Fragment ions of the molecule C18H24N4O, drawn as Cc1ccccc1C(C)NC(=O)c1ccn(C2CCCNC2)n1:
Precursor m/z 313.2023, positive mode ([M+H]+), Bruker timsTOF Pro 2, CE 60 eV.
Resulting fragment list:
{84.0808, 100};
{119.0859, 10};
{91.0544, 9};
{95.0245, 7};
{117.0700, 6};
{82.0650, 3};
{103.0541, 3};
{67.0542, 2}
Ion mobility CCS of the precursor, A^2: 184.4
